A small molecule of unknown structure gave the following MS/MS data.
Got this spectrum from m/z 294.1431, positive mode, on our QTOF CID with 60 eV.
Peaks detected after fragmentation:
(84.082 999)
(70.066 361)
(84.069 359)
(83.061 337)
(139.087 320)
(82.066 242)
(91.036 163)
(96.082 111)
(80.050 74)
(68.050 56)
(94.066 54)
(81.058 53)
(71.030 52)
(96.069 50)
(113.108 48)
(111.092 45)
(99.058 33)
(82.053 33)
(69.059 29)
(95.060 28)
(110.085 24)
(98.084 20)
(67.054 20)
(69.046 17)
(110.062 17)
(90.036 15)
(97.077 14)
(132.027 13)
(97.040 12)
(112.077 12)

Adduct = [M+H]+
Formula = C12H18F3N3O2
Name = 4-cyclopropyl-3-oxo-N-(4,4,4-trifluorobutan-2-yl)piperazine-1-carboxamide
Smiles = CC(CC(F)(F)F)NC(=O)N1CCN(C2CC2)C(=O)C1
